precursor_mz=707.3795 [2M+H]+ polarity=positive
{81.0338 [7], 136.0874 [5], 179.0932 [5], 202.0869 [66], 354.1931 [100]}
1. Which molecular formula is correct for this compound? C19H23N5O2
2. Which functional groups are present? amide, furan
3. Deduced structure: Cc1cc(C(=O)NCCc2nnc3n2CCC3)c(C)n1Cc1ccco1
4. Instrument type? Bruker timsTOF Pro 2
5. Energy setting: 20/40/60 eV combined
6. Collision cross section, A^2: 254.1
